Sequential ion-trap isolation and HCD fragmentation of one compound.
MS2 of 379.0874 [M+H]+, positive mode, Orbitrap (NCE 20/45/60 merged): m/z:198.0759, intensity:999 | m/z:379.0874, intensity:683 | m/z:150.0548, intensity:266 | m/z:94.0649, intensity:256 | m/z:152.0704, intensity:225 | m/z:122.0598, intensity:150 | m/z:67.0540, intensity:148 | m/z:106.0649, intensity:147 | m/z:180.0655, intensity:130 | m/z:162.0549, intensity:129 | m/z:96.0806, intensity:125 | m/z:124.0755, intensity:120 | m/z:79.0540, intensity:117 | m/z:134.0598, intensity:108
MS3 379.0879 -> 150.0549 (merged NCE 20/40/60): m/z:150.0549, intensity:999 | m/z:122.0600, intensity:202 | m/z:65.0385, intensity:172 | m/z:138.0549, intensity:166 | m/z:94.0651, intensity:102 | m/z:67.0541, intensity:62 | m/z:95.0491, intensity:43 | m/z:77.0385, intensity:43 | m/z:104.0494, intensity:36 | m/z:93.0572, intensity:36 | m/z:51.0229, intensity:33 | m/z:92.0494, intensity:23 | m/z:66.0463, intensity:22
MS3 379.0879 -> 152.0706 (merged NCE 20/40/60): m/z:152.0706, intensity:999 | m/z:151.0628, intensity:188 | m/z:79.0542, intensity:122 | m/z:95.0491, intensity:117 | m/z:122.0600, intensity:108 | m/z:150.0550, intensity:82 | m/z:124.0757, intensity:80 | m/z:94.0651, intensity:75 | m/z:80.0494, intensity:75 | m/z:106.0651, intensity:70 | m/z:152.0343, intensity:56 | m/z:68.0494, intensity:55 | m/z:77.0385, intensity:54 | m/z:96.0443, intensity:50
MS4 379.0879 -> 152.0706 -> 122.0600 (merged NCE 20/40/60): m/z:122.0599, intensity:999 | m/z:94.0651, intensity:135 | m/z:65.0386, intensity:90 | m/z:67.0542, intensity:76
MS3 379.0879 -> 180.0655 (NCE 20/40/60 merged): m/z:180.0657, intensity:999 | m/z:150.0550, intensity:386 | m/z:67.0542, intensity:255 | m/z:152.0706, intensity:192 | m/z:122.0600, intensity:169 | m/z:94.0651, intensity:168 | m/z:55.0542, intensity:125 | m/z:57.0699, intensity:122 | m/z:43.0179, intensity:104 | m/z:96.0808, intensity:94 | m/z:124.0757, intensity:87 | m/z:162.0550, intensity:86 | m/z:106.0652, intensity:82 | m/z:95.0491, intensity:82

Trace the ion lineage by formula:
C18H20ClN2O3S+ -(C10H12ClNOS)-> C8H8NO2+
C18H20ClN2O3S+ -(C10H10ClNOS)-> C8H10NO2+ -(CH2O)-> C7H8NO+
C18H20ClN2O3S+ -(C9H10ClNS)-> C9H10NO3+
formula: C18H19ClN2O3S
smiles: c1(Cl)ccc2c(c1)N(C(=O)c1coc(C3CCOCC3)n1)CCCS2
